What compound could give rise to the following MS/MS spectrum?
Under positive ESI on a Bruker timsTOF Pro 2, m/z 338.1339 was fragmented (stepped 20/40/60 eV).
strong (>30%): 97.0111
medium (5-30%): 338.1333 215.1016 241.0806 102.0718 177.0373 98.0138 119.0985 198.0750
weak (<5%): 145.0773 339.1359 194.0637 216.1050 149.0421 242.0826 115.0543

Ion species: [M+H]+
What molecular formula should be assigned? C16H20FN3O2S
What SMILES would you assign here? O=C(NCc1ccoc1)NCC1CC(F)CN1Cc1cccs1
